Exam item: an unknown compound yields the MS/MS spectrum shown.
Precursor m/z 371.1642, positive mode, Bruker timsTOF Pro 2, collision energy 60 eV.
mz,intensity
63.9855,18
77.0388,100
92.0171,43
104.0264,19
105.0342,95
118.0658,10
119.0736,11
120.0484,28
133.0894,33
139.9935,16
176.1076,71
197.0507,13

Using [M+H]+, the arithmetic 371.1642 - 1.0073 gives 370.1569 Da for M.
Filtering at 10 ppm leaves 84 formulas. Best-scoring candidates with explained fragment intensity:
C16H24FN4O3P -0.2 ppm, 97%
C18H22N6OS -1.8 ppm, 96%
C17H26N2O5S +1.8 ppm, 100%
Fragment-based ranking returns C17H26N2O5S; error = +1.8 ppm, RDBE = 6.
Fragment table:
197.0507 C9H11NO2S+, loss of C8H16NO3
176.1076 C11H14NO+, loss of C6H13NO4S
139.9935 C6H4O2S+, loss of C11H23N2O3
120.0484 C4H10NOS+, loss of C13H17NO4
105.0342 C7H5O+, loss of C10H22N2O4S; benzoyl
104.0264 C7H4O+, loss of C10H23N2O4S
92.0171 C2H6NOS+, loss of C15H21NO4
77.0388 C6H5+, loss of C11H22N2O5S; phenyl
Q: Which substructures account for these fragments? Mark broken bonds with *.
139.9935 *c1ccc(S(*)(=O)=O)cc1
105.0342 *C(=O)c1ccc(*)cc1
104.0264 *C(=O)c1ccc(*)cc1
77.0388 *c1ccc(*)cc1
So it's CCN(CC)S(=O)(=O)c1ccc(C(=O)NC(C(=O)O)C(C)(C)C)cc1, which fits C17H26N2O5S.
